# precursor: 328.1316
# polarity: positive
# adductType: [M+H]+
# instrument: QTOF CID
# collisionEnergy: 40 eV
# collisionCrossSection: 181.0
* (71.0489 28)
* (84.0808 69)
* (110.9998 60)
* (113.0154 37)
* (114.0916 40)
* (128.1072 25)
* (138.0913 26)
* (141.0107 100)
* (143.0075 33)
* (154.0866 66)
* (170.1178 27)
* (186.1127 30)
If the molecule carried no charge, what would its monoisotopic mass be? 327.1237
Which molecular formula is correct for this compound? C16H22ClNO4
Contained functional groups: amide, methoxy, benzene ring, morpholine, aryl chloride
What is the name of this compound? 2-(3-chlorophenoxy)-1-[6-(methoxymethyl)-2,2-dimethylmorpholin-4-yl]ethan-1-one
What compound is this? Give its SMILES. COCC1CN(C(=O)COc2cccc(Cl)c2)CC(C)(C)O1
